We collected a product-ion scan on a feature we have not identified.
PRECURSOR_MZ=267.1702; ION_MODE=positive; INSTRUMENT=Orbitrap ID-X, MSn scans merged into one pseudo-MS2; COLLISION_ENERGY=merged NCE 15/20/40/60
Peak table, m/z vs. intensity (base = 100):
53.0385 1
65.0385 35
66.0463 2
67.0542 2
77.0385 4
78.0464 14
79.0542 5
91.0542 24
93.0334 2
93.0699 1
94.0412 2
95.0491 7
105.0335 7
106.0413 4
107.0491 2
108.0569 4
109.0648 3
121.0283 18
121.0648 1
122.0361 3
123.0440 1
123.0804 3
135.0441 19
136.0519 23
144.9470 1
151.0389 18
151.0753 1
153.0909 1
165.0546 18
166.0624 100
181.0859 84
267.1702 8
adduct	[M+H]+
neutral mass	266.1630
precursor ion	C14H23N2O3+
diagnostic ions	91.0542 = benzyl/tropylium, 77.0385 = phenyl
formula	C14H22N2O3
groups	methoxy; secondary amine; tertiary amine; benzene ring; piperazine
name	Trimetazidine
smiles	C1CNCCN1Cc1ccc(OC)c(OC)c1OC
